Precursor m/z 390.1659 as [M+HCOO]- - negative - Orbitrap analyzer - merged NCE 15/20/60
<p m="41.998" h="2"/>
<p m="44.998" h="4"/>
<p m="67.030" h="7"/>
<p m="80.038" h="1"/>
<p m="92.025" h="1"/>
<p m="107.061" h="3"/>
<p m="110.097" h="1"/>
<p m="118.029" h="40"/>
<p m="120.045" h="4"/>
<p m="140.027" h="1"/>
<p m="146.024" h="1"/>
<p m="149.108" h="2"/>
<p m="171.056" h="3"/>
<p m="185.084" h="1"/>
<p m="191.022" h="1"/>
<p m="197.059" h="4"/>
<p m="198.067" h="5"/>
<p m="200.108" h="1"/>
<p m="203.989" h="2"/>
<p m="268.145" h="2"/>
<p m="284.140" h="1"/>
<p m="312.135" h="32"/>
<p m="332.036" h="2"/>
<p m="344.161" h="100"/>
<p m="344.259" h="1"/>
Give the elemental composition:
C18H23N3O4
What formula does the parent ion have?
C19H24N3O6-
Major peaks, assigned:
344.161 C18H22N3O4-, 312.135 C17H18N3O3-, 118.029 C7H4NO-
In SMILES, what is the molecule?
C(C)C(CC)n1nccc1C(=O)NC(C(=O)OC)c1cccc(O)c1
